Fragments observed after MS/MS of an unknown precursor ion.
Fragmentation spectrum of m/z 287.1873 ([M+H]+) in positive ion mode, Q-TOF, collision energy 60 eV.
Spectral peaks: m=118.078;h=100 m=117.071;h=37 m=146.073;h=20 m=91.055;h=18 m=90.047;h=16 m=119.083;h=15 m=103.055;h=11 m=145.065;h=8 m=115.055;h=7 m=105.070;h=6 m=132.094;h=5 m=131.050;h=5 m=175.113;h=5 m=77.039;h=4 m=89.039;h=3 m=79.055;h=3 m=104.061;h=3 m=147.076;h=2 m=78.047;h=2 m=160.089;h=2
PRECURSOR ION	C16H23N4O+
FRAGMENTS	145.065 C10H9O+; 132.094 C10H12+; 118.078 C9H10+; 117.071 C9H9+; 115.055 C9H7+
DIAGNOSTIC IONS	77.039 = phenyl
FORMULA	C16H22N4O
RDBE	8
GROUPS	amide, benzene ring
SMILES	CC(C)(CC)c1ccc(C(=O)Nc2nncn2CC)cc1
